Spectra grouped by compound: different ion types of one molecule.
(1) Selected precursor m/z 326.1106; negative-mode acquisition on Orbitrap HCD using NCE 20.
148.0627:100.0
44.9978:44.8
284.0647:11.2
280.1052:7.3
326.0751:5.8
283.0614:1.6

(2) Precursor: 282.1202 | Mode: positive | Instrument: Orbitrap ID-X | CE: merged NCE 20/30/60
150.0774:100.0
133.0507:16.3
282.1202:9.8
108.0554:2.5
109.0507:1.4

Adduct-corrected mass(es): 281.1124 from 326.1106 as [M+HCOO]-, 281.1129 from 282.1202 as [M+H]+.
Formula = C11H15N5O4
Fragments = from the [M+H]+ precursor, 150.0774 C6H8N5+; 133.0507 C6H5N4+
Smiles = c12nc(C)nc(N)c1ncn2C1OC(CO)C(O)C1O
Name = 2-Methyladenosine
